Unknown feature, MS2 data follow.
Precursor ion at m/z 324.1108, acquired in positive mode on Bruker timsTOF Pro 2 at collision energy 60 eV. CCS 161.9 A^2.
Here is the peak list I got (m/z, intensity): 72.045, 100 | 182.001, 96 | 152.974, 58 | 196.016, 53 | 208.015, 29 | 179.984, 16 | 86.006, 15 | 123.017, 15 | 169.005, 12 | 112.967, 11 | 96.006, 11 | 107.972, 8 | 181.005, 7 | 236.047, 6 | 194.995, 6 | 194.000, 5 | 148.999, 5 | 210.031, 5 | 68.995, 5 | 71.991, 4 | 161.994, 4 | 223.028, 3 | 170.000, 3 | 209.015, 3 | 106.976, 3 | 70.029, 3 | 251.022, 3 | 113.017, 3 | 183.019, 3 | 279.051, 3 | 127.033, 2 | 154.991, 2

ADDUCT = [M+H]+
NEUTRAL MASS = 323.1028
PRECURSOR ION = C11H17F3N5OS+
FORMULA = C11H16F3N5OS
SMILES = CN(C)C(=O)N1CCCN(c2nnc(C(F)(F)F)s2)CC1
NAME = N,N-dimethyl-4-[5-(trifluoromethyl)-1,3,4-thiadiazol-2-yl]-1,4-diazepane-1-carboxamide
